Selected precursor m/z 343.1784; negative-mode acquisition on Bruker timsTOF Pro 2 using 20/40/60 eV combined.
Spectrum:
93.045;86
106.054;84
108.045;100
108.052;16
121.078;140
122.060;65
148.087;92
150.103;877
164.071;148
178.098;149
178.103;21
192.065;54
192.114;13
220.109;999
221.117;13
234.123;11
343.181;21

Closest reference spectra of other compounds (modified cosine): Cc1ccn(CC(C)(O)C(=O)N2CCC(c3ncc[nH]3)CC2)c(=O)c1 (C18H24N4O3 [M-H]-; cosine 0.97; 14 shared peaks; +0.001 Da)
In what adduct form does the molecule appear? [M-H]-
What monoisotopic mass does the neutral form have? 344.1848
So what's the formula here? C18H24N4O3
Predicted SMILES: Cc1ccn(CC(C)(O)C(=O)N2CCC(c3c[nH]cn3)CC2)c(=O)c1
